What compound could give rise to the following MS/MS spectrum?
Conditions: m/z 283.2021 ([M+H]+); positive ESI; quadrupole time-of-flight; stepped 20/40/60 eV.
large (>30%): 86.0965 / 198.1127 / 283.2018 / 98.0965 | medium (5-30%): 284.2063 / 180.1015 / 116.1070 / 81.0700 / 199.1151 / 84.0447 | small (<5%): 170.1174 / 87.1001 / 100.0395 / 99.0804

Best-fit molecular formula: C15H26N2O3. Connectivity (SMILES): CC(C)CN1CC(C(=O)N2CCCC(O)C2C)CC1=O.
